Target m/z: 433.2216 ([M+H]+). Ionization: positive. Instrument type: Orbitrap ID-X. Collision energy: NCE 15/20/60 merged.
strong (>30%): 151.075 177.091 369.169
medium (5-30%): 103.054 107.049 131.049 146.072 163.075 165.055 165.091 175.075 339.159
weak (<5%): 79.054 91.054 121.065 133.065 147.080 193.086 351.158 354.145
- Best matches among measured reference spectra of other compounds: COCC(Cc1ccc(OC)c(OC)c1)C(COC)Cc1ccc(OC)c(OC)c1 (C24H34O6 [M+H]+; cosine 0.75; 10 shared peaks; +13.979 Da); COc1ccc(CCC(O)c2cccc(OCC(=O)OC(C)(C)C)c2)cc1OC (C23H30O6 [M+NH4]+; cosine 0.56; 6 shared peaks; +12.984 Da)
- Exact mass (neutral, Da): 432.2148
- What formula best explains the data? C24H32O7
- Main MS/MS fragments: 369.169 C22H25O5+, 177.091 C11H13O2+, 165.055 C9H9O3+, 163.075 C10H11O2+, 151.075 C9H11O2+
- What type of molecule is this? Dibenzylbutane lignans
- Natural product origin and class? Shikimates and Phenylpropanoids > Lignans
- Proper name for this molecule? Niranthin
- Predicted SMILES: COCC(Cc1ccc(OC)c(OC)c1)C(COC)Cc1cc(OC)c2c(c1)OCO2
